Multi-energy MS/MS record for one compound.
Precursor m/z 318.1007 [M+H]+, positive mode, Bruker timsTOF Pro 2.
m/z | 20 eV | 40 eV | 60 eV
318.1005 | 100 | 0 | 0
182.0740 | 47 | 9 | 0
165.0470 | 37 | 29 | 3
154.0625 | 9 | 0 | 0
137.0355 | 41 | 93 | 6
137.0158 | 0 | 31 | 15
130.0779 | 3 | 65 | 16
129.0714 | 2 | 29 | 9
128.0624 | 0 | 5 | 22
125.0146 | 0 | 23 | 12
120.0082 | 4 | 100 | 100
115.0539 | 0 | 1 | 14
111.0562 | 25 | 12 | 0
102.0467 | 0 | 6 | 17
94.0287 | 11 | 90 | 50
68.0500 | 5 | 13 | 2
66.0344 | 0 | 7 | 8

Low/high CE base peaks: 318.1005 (C16H17ClN3O2+) / 120.0082 (C6H2NO2+).
1. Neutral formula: C16H16ClN3O2
2. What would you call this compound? N2-{[1-(3-chlorophenyl)cyclopropyl]methyl}-1H-pyrrole-2,4-dicarboxamide
3. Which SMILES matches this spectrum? NC(=O)c1c[nH]c(C(=O)NCC2(c3cccc(Cl)c3)CC2)c1
